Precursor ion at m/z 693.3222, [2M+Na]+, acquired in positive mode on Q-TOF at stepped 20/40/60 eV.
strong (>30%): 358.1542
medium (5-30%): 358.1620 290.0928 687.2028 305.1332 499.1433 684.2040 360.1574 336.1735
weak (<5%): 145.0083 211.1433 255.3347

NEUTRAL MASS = 335.1667
PRECURSOR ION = C34H50N6NaO4S2+
FORMULA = C17H25N3O2S
RDBE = 7
GROUPS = sulfonamide, benzene ring, indole
SMILES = Cc1cccc2[nH]cc(CCNS(=O)(=O)N(C)C(C)C3CC3)c12
NAME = (1-cyclopropylethyl)(methyl){[2-(4-methyl-1H-indol-3-yl)ethyl]sulfamoyl}amine
